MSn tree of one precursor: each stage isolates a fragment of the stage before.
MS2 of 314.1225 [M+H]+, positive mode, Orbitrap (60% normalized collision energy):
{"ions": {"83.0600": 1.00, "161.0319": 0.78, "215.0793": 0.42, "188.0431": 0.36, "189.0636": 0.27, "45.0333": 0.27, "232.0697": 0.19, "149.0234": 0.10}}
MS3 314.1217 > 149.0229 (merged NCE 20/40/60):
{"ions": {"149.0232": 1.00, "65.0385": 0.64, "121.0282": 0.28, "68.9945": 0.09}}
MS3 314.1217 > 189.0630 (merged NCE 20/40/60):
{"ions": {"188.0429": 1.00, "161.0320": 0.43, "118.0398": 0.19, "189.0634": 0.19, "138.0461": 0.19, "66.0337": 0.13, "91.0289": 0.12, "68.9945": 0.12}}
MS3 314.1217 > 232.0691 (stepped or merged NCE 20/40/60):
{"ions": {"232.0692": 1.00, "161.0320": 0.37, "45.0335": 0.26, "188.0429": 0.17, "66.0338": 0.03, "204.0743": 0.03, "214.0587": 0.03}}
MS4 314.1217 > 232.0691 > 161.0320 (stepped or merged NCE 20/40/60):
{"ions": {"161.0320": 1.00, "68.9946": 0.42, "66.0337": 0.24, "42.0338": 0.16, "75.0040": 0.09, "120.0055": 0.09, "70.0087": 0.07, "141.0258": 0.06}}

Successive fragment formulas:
C13H15F3N5O+ -(C4H6N2)-> C9H9F3N3O+ -(C3H5NO)-> C6H4F3N2+
Question: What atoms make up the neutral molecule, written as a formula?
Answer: C13H14F3N5O
Question: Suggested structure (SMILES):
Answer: Cc1nc(C(=O)NCCn2ccnc2C)cc(C(F)(F)F)n1
